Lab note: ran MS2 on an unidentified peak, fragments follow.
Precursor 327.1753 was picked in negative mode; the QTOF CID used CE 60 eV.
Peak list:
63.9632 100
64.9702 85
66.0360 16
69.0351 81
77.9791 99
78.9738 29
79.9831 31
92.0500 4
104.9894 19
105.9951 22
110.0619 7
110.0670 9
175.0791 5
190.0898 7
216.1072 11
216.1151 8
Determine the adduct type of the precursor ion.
[M-H]-
Neutral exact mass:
328.1821
Formula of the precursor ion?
C16H27N2O3S-
What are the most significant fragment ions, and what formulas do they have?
105.9951 C2H4NO2S-, 104.9894 C2H3NO2S-, 79.9831 H2NO2S-, 78.9738 HNO2S-, 77.9791 CH2O2S-, 66.0360 C4H4N-, 64.9702 HO2S-, 63.9632 O2S-
Annotation, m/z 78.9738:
HNO2S-
Q: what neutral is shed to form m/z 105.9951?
C14H23NO
Chemical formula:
C16H28N2O3S
In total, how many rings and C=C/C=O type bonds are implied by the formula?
4
Anyone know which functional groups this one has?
sulfonamide
Give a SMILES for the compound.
Cc1noc(C)c1CC(C)NS(=O)(=O)CCC1CCCCC1
